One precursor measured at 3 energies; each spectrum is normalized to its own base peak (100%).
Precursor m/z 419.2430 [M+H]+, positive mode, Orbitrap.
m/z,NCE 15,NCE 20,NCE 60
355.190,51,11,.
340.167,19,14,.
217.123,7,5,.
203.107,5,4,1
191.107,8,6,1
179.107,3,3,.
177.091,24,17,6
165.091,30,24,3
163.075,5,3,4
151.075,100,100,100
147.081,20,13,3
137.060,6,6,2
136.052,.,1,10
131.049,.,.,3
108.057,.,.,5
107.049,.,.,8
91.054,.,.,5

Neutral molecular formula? C24H34O6. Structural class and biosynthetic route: Shikimates and Phenylpropanoids / Lignans. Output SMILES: COCC(Cc1ccc(OC)c(OC)c1)C(COC)Cc1ccc(OC)c(OC)c1. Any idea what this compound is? Phyllanthin. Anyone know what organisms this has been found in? Phyllanthus niruri, Phyllanthus amarus and 2 more.
